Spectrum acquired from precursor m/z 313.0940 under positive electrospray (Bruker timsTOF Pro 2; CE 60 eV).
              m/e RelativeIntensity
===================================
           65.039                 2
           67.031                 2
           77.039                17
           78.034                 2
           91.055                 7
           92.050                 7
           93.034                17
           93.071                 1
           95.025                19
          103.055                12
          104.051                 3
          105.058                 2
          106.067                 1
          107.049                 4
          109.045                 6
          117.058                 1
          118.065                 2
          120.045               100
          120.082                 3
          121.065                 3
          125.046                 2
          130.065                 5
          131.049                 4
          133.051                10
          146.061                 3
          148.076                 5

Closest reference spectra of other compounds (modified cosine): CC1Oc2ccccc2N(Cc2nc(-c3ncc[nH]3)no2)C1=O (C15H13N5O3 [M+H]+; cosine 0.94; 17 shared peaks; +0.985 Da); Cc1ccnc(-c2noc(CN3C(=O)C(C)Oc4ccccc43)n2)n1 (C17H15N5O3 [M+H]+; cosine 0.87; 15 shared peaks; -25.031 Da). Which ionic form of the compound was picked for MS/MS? [M+H]+. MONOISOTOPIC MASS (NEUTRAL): 312.0859. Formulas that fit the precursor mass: C12H13FN4O5 (-0.9 ppm), C15H12N4O4 (+2.8 ppm), C11H16F3N2O3P (+5.3 ppm); 56 CHNOPSFCl formulas within 10 ppm. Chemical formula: C15H12N4O4. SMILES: CC1Oc2ccccc2N(Cc2nc(-c3cocn3)no2)C1=O.
